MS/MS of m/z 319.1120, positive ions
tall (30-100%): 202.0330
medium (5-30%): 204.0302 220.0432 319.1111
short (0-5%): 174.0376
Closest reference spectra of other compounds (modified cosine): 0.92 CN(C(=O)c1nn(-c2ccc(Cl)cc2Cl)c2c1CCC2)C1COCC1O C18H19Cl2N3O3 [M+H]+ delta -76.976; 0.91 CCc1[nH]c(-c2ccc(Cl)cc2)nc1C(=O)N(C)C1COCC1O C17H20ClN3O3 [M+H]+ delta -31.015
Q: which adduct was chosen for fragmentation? [M+H]+
Monoisotopic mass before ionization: 318.1038
Which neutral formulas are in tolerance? C11H21F2O6P (+1.1 ppm), C16H18N2O3S (+2.9 ppm), C14H15FN6S (-4.9 ppm), C16H21ClF2S (+8.4 ppm); 66 CHNOPSFCl formulas within 10 ppm
Elemental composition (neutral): C16H18N2O3S
What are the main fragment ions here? 202.0330 C11H8NOS+
Candidate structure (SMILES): c1c(C(=O)N(CCC)CC(=O)O)cccc1-c1nc(C)cs1
Which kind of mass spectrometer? Bruker timsTOF Pro 2
CE: 20 eV
CCS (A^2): 171.7
